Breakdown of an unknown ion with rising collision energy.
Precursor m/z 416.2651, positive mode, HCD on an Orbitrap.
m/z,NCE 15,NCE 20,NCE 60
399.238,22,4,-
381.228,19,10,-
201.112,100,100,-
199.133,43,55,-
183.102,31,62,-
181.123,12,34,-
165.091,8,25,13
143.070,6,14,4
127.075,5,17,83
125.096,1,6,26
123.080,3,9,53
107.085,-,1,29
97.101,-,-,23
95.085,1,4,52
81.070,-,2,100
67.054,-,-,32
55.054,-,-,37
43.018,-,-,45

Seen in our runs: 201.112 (C10H17O4+) tops the low-energy scan, 81.070 (C6H9+) tops the high-energy scan.
Adduct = [M+NH4]+
Fragments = 399.238 C21H35O7+, 381.228 C21H33O6+, 201.112 C10H17O4+, 199.133 C11H19O3+, 183.102 C10H15O3+, 181.123 C11H17O2+, 165.091 C10H13O2+, 143.070 C7H11O3+
Formula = C21H34O7
Class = Carboxylic acids and derivatives / Dicarboxylic acids and derivatives
Smiles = C(C)C(CC1CCC(C(C)C(=O)O)O1)OC(=O)C(C)C1CCC(CC(C)=O)O1
